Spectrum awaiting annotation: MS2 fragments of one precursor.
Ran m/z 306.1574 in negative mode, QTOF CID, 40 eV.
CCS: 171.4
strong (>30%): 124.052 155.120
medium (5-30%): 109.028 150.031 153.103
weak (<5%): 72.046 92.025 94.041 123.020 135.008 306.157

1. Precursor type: [M-H]-
2. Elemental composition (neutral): C14H21N5O3
3. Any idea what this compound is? N-(2-methoxypyrimidin-4-yl)-4-[(methylcarbamoyl)methyl]piperidine-1-carboxamide
4. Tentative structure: CNC(=O)CC1CCN(C(=O)Nc2ccnc(OC)n2)CC1
